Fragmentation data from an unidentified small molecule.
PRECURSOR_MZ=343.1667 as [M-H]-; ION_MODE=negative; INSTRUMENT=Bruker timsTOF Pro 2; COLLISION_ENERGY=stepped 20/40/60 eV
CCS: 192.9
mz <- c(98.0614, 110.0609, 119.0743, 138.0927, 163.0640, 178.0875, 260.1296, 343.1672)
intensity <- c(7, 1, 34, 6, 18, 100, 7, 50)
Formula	C19H24N2O4
Name	methyl 5-[1-(cyclopropylcarbamoyl)cyclobutaneamido]-2,3-dimethylbenzoate
Smiles	c1(C)c(C)cc(NC(=O)C2(C(=O)NC3CC3)CCC2)cc1C(=O)OC
